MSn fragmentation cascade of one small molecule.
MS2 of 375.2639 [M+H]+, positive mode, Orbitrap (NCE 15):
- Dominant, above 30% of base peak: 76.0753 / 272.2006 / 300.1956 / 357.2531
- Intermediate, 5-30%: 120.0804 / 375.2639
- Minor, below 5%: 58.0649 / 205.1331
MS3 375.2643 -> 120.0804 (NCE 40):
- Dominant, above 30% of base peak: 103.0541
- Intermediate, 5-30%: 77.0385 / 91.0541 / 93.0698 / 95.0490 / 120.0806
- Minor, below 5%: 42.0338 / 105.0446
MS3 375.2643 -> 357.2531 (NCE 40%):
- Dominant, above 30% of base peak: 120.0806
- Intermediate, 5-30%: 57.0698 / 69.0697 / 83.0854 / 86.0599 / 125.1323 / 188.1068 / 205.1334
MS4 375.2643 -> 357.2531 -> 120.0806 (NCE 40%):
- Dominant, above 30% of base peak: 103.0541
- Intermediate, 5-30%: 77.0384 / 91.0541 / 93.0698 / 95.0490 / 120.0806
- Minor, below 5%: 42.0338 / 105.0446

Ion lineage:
C22H35N2O3+ -(C14H25NO3)-> C8H10N+
C22H35N2O3+ -(H2O)-> C22H33N2O2+ -(C14H23NO2)-> C8H10N+
formula: C22H34N2O3
smiles: CC(CO)NC(=O)C(Cc1ccccc1)NC(=O)C1CCC(C(C)C)CC1
